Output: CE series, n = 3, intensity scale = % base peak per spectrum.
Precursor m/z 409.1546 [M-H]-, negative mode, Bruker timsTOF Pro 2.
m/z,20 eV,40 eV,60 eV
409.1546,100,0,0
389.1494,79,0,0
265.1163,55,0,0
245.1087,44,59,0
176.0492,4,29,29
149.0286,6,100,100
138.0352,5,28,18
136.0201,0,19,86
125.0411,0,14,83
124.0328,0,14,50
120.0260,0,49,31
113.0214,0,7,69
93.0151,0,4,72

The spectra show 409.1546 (C21H21F4N2O2-) as the strongest signal at low energy, with 149.0286 (C8H4FNO-) taking its place at high energy.
{"fragments": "389.1494 C21H20F3N2O2-; 265.1163 C14H15F2N2O-; 149.0286 C8H4FNO-; 120.0260 C7H3FN-; 113.0214 C6H3F2-; 93.0151 C6H2F-", "formula": "C21H22F4N2O2", "smiles": "c1cc(F)cc(F)c1CNC(=O)C(C)(C)CCC(=O)NCc1ccc(F)cc1F"}
